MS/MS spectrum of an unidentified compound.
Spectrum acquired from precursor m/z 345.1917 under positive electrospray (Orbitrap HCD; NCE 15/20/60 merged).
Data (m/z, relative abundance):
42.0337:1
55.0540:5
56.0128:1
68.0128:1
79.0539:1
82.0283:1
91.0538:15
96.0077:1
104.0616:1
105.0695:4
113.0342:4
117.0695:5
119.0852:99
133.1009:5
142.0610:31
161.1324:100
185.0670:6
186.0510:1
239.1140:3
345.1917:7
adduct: [M+H]+
formula: C18H24N4O3
smiles: c1cc(CC)ccc1C(NC(=O)N1CC2(C1)NC(=O)NC2=O)C(C)C
